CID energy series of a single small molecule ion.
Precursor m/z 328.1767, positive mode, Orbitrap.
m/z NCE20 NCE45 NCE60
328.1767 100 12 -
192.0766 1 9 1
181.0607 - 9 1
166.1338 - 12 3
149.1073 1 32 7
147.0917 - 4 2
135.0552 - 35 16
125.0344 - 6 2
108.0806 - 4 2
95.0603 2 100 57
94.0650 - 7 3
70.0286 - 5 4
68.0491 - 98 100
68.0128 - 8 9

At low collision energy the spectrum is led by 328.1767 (C17H22N5O2+); at high energy, 68.0491 (C4H6N+) takes over.
Determine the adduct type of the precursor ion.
[M+H]+
Give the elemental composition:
C17H21N5O2
Propose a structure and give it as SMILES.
Cn1cc(CC2CCN(C(=O)c3cc(=O)[nH]c(C4CC4)n3)C2)cn1
